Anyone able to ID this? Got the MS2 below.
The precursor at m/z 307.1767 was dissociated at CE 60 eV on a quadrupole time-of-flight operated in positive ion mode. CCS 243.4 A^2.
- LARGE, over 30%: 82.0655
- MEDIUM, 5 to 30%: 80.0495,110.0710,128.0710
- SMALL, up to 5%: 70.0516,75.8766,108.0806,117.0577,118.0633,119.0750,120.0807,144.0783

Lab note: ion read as [M+H]+, so M = 307.1767 - 1.0073 = 306.1694 Da.
16 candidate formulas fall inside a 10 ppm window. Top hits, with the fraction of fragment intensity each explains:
C15H22N4O3 +0.8 ppm, 98%
C12H23FN4O4 -3.0 ppm, 97%
C9H23N8O2P +4.1 ppm, 98%
Result: C15H22N4O3 (+0.8 ppm, RDBE 7). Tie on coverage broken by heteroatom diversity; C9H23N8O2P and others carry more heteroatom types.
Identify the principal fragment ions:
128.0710 C6H10NO2+, loss of C9H13N3O
117.0577 C8H7N+, loss of C7H16N3O3
110.0710 C5H8N3+, loss of C10H15NO3
108.0806 C7H10N+, loss of C8H13N3O3
82.0655 C5H8N+, loss of C10H15N3O3
80.0495 C5H6N+, loss of C10H17N3O3
Substructures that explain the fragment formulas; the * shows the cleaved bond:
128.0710 *NC1CC(C(=O)O)CC1*
110.0710 *n1cc(C2CC2)nn1
Spectrum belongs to (3S,4R)-3-(4-cyclopropyl-1H-1,2,3-triazol-1-yl)-4-(2-methylpropanamido)cyclopentane-1-carboxylic acid (C15H22N4O3); structure given as CC(C)C(=O)NC1CC(C(=O)O)CC1n1cc(C2CC2)nn1.
